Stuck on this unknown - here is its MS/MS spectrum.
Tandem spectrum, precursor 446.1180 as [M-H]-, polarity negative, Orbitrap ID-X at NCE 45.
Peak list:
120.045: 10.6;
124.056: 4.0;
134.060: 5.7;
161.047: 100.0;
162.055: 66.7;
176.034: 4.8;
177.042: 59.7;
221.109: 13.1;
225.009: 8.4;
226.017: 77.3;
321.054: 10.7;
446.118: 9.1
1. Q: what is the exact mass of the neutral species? 447.1264
2. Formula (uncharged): C21H22FN3O5S
3. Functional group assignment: amide, lactam, sulfonamide, benzene ring, pyrrolidine, aryl fluoride
4. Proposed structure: N1C(=O)COc2cc(S(=O)(=O)N3CCCC3C(=O)Nc3ccc(C)c(F)c3)c(C)cc21
